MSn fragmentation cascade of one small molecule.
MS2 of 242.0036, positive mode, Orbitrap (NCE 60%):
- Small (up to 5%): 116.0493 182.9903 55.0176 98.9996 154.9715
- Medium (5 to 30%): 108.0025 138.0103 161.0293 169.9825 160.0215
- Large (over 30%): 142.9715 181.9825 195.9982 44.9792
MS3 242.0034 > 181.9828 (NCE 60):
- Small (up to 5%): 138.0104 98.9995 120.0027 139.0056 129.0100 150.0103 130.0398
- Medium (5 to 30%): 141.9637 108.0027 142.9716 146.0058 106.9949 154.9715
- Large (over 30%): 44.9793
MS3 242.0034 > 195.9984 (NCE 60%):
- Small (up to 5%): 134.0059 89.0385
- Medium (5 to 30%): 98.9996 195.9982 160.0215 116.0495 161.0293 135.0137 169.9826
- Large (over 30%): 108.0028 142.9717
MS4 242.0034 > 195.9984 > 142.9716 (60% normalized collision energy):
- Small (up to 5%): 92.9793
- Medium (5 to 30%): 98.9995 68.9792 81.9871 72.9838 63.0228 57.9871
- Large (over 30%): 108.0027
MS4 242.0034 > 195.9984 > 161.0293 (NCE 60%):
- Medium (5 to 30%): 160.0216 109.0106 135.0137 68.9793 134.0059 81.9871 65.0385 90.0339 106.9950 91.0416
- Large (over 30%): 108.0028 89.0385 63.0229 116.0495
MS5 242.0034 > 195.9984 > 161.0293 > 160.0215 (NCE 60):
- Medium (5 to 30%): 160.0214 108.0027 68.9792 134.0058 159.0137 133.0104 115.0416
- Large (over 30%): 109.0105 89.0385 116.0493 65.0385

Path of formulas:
C10H9ClNO2S+ -(C2H4O2)-> C8H5ClNS+
C10H9ClNO2S+ -(CH2O2)-> C9H7ClNS+ -(C3H3N)-> C6H4ClS+
C10H9ClNO2S+ -(CH2O2)-> C9H7ClNS+ -(Cl)-> C9H7NS+ -(H)-> C9H6NS+
ADDUCT	[M+H]+
FORMULA	C10H8ClNO2S
SMILES	O=C(O)CCc1nc2cc(Cl)ccc2s1
